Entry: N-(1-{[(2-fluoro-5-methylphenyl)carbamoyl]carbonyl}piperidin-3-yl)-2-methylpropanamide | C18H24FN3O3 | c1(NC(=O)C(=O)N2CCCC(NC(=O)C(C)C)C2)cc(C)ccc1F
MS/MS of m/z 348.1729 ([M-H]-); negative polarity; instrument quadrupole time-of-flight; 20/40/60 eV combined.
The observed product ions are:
86.0611 28
124.0571 6
132.0453 16
167.1190 17
169.1343 63
197.1298 3
328.1665 4
348.1726 100
CCS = 185.3
